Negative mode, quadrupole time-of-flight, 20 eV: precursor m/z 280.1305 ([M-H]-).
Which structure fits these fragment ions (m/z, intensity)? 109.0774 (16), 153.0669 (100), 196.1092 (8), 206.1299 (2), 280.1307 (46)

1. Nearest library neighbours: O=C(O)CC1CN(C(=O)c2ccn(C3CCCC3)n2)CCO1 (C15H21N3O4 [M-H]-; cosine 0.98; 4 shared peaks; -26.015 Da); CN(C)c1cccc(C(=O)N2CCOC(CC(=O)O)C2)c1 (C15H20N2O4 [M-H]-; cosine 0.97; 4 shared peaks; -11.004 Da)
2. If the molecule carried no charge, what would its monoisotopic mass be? 281.1376
3. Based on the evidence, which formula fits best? C13H19N3O4
4. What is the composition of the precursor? C13H18N3O4-
5. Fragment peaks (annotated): 196.1092 C9H14N3O2-; 109.0774 C6H9N2-
6. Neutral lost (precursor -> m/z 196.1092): C4H4O2
7. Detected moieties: carboxylic acid; amide; morpholine; pyrazole
8. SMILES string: n1c(C(=O)N2CCOC(CC(=O)O)C2)ccn1C(C)C
